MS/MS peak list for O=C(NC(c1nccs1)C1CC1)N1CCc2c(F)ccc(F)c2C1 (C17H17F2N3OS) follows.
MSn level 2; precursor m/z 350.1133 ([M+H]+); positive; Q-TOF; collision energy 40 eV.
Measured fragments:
intense (over 30%) | 136.022 [C7H6NS+], 138.038 [C7H8NS+]
moderate (5 to 30%) | 123.014 [C6H5NS+], 140.034, 170.078 [C9H10F2N+]
faint (up to 5%) | 98.006 [C4H4NS+], 105.058, 153.051 [C9H7F2+], 196.057 [C10H8F2NO+]
Ion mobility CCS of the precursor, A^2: 178.9
